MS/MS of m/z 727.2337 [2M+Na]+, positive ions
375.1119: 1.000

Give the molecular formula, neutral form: C20H17FN2O3
Give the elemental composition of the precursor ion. C40H34F2N4NaO6+
What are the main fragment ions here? 375.1119 C20H17FN2NaO3+
Unsaturation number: 13
Instrument: Bruker timsTOF Pro 2
Collision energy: 20/40/60 eV combined
Collision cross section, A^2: 252.1
